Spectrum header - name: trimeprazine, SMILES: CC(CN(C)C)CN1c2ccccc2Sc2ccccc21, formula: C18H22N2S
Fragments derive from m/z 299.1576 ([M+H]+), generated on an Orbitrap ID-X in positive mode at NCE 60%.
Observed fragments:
58.065=100 C3H8N+ / 100.112=25 C6H14N+ / 180.081=10 C13H10N+ / 212.053=6 C13H10NS+
